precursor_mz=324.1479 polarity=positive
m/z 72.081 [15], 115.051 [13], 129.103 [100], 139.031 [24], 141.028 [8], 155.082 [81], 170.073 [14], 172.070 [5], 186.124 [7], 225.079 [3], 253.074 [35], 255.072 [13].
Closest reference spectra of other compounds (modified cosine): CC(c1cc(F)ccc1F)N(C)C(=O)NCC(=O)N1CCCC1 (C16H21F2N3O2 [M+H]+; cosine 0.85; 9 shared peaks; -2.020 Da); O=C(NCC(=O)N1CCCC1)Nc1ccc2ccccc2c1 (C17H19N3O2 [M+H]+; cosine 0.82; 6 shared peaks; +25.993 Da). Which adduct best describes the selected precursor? [M+H]+. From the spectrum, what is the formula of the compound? C16H22ClN3O2. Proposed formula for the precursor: C16H23ClN3O2+. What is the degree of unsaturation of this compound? 7. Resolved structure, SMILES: CN(C(=O)NCC(=O)N1CCCC1)C(C)c1cccc(Cl)c1. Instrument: Bruker timsTOF Pro 2. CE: 20 eV. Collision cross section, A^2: 178.5.
